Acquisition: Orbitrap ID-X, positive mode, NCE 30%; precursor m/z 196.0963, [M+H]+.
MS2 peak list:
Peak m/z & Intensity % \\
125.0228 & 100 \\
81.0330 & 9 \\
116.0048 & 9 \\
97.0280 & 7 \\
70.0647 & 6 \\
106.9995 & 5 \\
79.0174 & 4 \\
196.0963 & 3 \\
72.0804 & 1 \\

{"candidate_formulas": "C8H15F2NS (-1.6 ppm), C5H14ClN5O (+1.7 ppm), C10H13NO3 (-2.7 ppm)", "formula": "C10H13NO3", "neutral_losses": "C4H9N (pyrrolidine) to 125.0228", "diagnostic_ions": "70.0647 = pyrrolinium (proline/pyrrolidine immonium)", "smiles": "O=C(O)c1ccc(CN2CCCC2)o1"}
